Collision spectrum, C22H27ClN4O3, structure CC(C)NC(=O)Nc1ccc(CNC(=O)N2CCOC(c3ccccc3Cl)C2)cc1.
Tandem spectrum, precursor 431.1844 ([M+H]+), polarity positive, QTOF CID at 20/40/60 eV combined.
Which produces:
70.0287 2
77.0385 4
94.0652 16
106.0653 100
179.1185 58
191.1183 17
198.0684 11
224.0476 7
234.1236 2
241.0739 4
317.1048 3
431.1837 2
Ion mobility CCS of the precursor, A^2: 214.7
